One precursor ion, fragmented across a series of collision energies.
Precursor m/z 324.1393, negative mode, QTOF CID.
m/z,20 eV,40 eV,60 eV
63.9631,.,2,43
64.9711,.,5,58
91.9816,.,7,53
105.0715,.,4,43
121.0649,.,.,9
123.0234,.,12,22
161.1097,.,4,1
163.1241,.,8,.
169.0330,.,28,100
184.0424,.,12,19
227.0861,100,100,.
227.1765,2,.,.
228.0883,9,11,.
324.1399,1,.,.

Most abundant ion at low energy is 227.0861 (C10H15N2O2S-); at high energy it is 169.0330 (C8H9O2S-).
1. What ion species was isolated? [M-H]-
2. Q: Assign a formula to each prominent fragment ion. 227.0861 C10H15N2O2S-; 184.0424 C8H10NO2S-; 169.0330 C8H9O2S-; 123.0234 C2H7N2O2S-; 105.0715 C8H9-; 91.9816 CH2NO2S-; 64.9711 HO2S-; 63.9631 O2S-
3. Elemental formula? C15H23N3O3S
4. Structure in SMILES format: Cc1ccc(C)c(S(=O)(=O)NCCNC(=O)NCC2CC2)c1
5. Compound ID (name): 3-(cyclopropylmethyl)-1-[2-(2,5-dimethylbenzenesulfonamido)ethyl]urea
